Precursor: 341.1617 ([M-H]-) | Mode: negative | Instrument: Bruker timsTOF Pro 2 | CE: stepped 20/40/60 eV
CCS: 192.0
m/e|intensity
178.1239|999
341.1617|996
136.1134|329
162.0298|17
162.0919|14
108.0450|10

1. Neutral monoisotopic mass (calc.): 342.1692
2. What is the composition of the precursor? C18H21N4O3-
3. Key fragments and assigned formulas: 178.1239 C11H16NO-, 136.1134 C9H14N-
4. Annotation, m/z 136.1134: C9H14N-
5. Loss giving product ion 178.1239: C7H5N3O2
6. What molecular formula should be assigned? C18H22N4O3
7. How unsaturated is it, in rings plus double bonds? 10
8. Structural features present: amide, urea, pyridine, piperidine, furan
9. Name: 5-{[4-methyl-2-(5-methylfuran-2-yl)piperidine-1-carbonyl]amino}pyridine-2-carboxamide
10. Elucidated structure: Cc1ccc(C2CC(C)CCN2C(=O)Nc2ccc(C(N)=O)nc2)o1
